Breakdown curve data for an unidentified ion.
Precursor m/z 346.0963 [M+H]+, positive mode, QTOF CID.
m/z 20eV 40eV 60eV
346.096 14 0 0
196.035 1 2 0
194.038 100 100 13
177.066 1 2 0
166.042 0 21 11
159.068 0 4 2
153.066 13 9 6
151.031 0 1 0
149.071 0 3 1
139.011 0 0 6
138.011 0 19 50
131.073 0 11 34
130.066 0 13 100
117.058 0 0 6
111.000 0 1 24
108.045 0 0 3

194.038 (C10H9ClNO+) rules the low-energy spectrum, and 130.066 (C9H8N+) rules the high-energy one.
Which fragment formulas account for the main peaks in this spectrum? 194.038 C10H9ClNO+, 166.042 C9H9ClN+, 153.066 C7H9N2O2+, 138.011 C7H5ClN+, 130.066 C9H8N+, 111.000 C6H4Cl+. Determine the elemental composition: C17H16ClN3O3. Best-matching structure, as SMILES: Cn1ccc(C(=O)NC2CC(=O)N(c3ccccc3Cl)C2)cc1=O. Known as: N-[1-(2-chlorophenyl)-5-oxopyrrolidin-3-yl]-1-methyl-2-oxo-1,2-dihydropyridine-4-carboxamide.
